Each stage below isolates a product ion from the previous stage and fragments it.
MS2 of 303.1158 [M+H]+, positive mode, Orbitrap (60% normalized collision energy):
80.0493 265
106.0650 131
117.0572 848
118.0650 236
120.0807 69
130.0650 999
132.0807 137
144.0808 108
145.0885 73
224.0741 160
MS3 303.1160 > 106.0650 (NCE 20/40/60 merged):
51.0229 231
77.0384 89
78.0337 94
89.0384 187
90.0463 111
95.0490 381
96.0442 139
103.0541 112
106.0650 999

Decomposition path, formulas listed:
C16H19N2O2S+ -(C9H11NO2S)-> C7H8N+
Based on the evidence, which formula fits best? C16H18N2O2S
Structural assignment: CS(=O)(=O)c1ccccc1N1CCCC1c1cccnc1
